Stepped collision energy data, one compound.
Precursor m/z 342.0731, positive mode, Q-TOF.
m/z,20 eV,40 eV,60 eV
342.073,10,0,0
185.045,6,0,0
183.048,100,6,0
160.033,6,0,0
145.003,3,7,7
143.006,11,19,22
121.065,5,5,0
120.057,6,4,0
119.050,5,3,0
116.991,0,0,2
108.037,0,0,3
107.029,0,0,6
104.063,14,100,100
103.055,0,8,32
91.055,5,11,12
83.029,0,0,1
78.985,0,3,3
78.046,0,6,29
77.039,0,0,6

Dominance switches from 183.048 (C9H11O2S+) to 104.063 (C8H8+) across the collision energy range.
1. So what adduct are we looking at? [M+H]+
2. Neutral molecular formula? C16H17ClFNO2S
3. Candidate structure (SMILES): CS(=O)(=O)CC(NCc1ccc(Cl)c(F)c1)c1ccccc1
